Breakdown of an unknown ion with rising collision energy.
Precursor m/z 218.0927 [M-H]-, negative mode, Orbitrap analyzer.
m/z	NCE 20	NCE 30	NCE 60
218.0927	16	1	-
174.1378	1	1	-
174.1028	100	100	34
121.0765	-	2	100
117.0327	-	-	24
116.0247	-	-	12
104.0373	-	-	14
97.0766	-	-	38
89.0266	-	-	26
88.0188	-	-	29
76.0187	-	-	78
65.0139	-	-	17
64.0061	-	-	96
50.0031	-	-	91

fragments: 174.1028 C10H12N3-, 117.0327 C6H3N3-, 116.0247 C6H2N3-
formula: C11H13N3O2
smiles: CC(C)Cn1ncc2cc(C(=O)O)cnc21
name: 1-(2-methylpropyl)-1H-pyrazolo[3,4-b]pyridine-5-carboxylic acid
